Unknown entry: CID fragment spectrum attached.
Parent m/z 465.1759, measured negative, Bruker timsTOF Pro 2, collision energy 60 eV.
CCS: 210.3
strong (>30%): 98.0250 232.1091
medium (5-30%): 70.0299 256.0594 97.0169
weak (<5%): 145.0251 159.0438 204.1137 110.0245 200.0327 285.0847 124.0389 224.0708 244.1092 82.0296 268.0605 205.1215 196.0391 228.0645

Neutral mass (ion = [M+HCOO]-): 465.1759 - 44.9982 = 420.1777 Da.
Accurate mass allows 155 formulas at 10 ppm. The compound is C21H23F3N4O2 (+0.9 ppm, 11 rings plus double bonds).
Given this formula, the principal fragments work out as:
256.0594 C12H9F3NO2-, loss of C10H15N3O2
232.1091 C12H14N3O2-, loss of C10H10F3NO2
204.1137 C11H14N3O-, loss of C11H10F3NO3
159.0438 C8H6F3-, loss of C14H18N4O4
98.0250 C4H4NO2-, loss of C18H20F3N3O2
70.0299 C3H4NO-, loss of C19H20F3N3O3
Bond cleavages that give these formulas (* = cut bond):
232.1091 *C(=O)CC(*)C(=O)NC1CCCc2c1cnn2C
159.0438 *Cc1cccc(C(F)(F)F)c1
Pretty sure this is Cn1ncc2c1CCCC2NC(=O)C1CC(=O)N(Cc2cccc(C(F)(F)F)c2)C1 - formula checks out as C21H23F3N4O2.
